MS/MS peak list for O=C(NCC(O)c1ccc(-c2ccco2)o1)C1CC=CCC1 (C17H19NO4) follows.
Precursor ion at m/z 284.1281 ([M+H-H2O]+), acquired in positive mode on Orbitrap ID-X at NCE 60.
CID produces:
dominant (above 30% of base peak): [81.070 130.065]
intermediate (5-30%): [79.054 80.049 94.029 95.013 103.054 158.060]
minor (below 5%): [53.038 81.033 108.044 120.081 131.049 148.076]
